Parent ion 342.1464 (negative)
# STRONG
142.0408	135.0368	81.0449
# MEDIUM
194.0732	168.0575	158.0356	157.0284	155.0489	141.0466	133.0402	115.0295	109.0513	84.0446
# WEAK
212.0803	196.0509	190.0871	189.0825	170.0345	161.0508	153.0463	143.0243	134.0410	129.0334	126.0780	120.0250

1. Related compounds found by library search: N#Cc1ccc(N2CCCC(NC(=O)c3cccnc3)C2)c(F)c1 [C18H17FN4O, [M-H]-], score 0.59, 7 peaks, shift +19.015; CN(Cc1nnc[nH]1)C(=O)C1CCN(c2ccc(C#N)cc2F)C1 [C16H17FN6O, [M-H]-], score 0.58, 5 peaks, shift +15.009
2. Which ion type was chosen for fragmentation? [M-H]-
3. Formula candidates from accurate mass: C16H18FN7O (-5.9 ppm), C11H18FN9O3 (+5.9 ppm), C15H22F5NO2 (-9.9 ppm); 52 CHNOPSFCl formulas within 10 ppm
4. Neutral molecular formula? C16H18FN7O
5. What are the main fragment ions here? 196.0509 C11H6N3O-; 135.0368 C7H4FN2-; 134.0410 C8H5FN-; 120.0250 C7H3FN-; 115.0295 C7H3N2-; 109.0513 C4H5N4-; 84.0446 C4H6NO-; 81.0449 C4H5N2-
6. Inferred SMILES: CC(C)(NC(=O)C1CCN(c2ccc(C#N)cc2F)C1)c1nnn[nH]1
7. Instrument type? Bruker timsTOF Pro 2
8. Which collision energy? 60 eV
9. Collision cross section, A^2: 200.9
